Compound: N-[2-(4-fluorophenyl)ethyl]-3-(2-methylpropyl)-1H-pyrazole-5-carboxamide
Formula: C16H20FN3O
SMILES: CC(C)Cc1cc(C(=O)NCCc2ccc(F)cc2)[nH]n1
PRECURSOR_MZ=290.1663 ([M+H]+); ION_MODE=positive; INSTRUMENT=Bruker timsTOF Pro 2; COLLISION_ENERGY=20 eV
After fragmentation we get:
<151.088, 100>, <290.167, 31>, <123.061, 12>
